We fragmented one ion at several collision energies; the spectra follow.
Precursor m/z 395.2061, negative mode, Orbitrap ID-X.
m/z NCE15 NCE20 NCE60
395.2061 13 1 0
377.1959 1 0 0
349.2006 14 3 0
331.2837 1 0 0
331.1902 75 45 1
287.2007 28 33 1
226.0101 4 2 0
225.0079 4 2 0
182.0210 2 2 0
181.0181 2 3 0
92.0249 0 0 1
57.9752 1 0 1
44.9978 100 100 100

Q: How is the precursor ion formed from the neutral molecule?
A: [M+HCOO]-
Q: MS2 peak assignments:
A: 349.2006 C20H29O5-; 331.1902 C20H27O4-; 287.2007 C19H27O2-; 44.9978 CHO2-
Q: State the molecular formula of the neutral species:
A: C20H30O5
Q: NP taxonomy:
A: Terpenoids > Diterpenoids
Q: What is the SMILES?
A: C=C1CCC2C(C)(CO)C(O)CCC2(C)C1CC=C1C(=O)OCC1O
Q: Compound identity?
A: Andrographolide
Q: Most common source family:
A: Acanthaceae
